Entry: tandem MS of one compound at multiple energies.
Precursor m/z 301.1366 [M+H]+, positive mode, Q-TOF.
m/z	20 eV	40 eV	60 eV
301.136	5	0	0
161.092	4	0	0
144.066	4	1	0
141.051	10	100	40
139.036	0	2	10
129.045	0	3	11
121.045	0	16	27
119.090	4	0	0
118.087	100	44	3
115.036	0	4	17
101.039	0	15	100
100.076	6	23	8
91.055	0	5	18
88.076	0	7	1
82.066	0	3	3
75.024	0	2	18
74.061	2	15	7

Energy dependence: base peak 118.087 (C5H12NO2+) at low CE -> 101.039 (C8H5+) at high CE.
Major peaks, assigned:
141.051 C8H7F2+; 121.045 C8H6F+; 118.087 C5H12NO2+; 115.036 C6H5F2+; 101.039 C8H5+; 100.076 C5H10NO+; 74.061 C3H8NO+
What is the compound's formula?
C14H18F2N2O3
Compound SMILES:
CC(NC(=O)N1CCOC(CO)C1)c1ccc(F)c(F)c1
